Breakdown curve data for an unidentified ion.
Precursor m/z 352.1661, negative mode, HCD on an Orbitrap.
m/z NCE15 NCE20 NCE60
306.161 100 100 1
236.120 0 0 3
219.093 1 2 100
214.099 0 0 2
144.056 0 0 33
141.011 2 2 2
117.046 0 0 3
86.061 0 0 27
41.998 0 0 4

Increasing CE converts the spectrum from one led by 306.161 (C19H20N3O-) to one led by 219.093 (C15H11N2-).
Which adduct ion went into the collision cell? [M+HCOO]-
Fragmentation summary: 306.161 C19H20N3O-; 219.093 C15H11N2-; 144.056 C8H6N3-; 86.061 C4H8NO-
Which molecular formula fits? C19H21N3O
Write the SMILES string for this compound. CC(C)C(=O)NC(Cc1ccccc1)c1nc2ccccc2[nH]1
